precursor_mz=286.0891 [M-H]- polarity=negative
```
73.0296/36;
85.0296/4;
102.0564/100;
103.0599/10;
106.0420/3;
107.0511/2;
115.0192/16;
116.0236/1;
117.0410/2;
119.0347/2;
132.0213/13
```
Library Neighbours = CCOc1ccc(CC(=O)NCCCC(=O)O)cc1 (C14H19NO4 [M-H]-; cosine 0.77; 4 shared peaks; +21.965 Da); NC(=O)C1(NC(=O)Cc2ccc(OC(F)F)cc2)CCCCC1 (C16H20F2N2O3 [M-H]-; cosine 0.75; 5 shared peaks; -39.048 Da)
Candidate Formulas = C13H15F2NO4 (-1.9 ppm), C11H14F5NO2 (+6.6 ppm), C11H23ClFNS2 (+6.7 ppm), C14H14ClN5 (+9.1 ppm), C9H19F2N3OS2 (+9.1 ppm); 35 CHNOPSFCl formulas within 10 ppm
Formula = C13H15F2NO4
Rdbe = 6
Smiles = CC(CNC(=O)Cc1ccc(OC(F)F)cc1)C(=O)O
Instrument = Bruker timsTOF Pro 2
Collision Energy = 60 eV
Ccs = 158.7
